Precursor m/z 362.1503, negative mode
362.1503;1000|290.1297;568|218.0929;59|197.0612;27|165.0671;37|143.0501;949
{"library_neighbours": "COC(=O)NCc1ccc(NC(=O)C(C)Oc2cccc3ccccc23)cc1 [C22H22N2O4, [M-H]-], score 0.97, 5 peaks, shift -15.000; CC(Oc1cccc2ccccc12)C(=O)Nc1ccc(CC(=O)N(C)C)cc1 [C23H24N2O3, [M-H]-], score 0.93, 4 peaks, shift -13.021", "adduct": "[M-H]-", "formula": "C21H21N3O3", "fragments": "218.0929 C11H12N3O2-, 143.0501 C10H7O-", "groups": "amide; urea; benzene ring", "smiles": "c1cccc2cccc(OC(C)C(=O)Nc3ccc(CNC(N)=O)cc3)c12", "name": "N-{4-[(carbamoylamino)methyl]phenyl}-2-(naphthalen-1-yloxy)propanamide", "instrument": "Bruker timsTOF Pro 2", "collision_energy": "20 eV", "ccs": "211.1"}
